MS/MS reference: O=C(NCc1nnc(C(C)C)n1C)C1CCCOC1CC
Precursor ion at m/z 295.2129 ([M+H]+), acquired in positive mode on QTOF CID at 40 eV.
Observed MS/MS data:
strong (>30%): 126.1029 138.1029 155.1298
medium (5-30%): 71.0496 84.0804 113.0961
weak (<5%): 94.0652 95.0736 95.0863 111.0789 181.1092
